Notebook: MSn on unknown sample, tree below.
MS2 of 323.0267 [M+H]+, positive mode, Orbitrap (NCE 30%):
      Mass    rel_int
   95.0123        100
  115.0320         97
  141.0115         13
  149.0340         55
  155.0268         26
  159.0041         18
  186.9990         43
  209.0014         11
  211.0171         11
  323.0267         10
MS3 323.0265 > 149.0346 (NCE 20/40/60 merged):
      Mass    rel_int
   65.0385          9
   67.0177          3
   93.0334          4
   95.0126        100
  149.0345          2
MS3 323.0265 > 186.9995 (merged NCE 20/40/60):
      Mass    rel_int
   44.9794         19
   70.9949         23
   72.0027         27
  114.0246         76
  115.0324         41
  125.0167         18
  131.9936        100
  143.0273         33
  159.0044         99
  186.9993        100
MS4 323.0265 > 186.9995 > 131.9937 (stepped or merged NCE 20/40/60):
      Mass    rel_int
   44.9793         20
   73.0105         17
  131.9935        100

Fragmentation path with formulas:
C12H11N4O3S2+ -(C6H4N2O2)-> C6H7N2OS2+ -(C2HNO)-> C4H6NS2+
Formula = C12H10N4O3S2
Smiles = n1nc(SCC(=O)Nc2nc(C)cs2)oc1-c1ccco1
Name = 2-[[5-(furan-2-yl)-1,3,4-oxadiazol-2-yl]sulfanyl]-N-(4-methyl-1,3-thiazol-2-yl)acetamide
